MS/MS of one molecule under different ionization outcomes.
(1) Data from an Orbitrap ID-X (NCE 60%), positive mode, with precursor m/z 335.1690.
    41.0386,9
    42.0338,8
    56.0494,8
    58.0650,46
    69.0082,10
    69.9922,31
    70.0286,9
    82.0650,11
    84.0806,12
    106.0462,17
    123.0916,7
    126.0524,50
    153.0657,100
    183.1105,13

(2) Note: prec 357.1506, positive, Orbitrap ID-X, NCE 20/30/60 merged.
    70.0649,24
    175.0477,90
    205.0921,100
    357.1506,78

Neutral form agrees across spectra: 334.1617 from 335.1690 as [M+H]+, 334.1614 from 357.1506 as [M+Na]+.
- Formula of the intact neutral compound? C14H21F3N4O2
- Label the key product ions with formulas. from the [M+H]+ precursor, 183.1105 C7H14F3N2+; 153.0657 C7H9N2O2+; 126.0524 C4H7F3N+; 106.0462 C4H6F2N+; 58.0650 C3H8N+
- What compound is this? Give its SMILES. CC(C)c1cc(NC(=O)N2CCN(CC(F)(F)F)C(C)C2)no1
